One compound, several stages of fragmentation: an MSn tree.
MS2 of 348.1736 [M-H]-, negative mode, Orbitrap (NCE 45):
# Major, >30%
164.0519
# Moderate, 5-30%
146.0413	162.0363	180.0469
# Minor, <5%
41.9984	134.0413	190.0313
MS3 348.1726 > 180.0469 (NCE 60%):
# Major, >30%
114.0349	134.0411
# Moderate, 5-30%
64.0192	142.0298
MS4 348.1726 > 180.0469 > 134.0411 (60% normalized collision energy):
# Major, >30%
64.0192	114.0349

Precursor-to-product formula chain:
C18H23FN3O3- -(C9H16N2O)-> C9H7FNO2- -(CH2O2)-> C8H5FN-
{"formula": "C18H24FN3O3", "smiles": "CC1(C)CN(CCNC(=O)C2CC(=O)Nc3cc(F)ccc32)CCO1"}
